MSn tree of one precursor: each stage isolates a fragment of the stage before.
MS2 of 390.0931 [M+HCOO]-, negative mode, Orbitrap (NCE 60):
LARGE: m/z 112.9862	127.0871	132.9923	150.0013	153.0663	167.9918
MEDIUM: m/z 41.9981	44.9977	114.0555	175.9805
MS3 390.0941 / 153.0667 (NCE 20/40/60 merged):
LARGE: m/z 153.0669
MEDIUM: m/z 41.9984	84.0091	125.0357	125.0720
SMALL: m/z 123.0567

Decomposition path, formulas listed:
C15H18F2N3O5S-, minus C8H9F2NO3S gives C7H9N2O2-
Provide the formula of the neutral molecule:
C14H17F2N3O3S
Structure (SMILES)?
CNC(=O)C1CCCN1C(=O)CNC(=O)c1ccsc1C(F)F
